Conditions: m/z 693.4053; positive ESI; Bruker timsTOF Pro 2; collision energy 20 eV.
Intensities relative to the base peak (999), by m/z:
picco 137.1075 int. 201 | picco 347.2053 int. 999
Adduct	[2M+H]+
Formula	C16H25F3N4O
Smiles	CC(=O)N1CC(NCc2cnn(C(C)(C)C)c2)CCC1C(F)(F)F
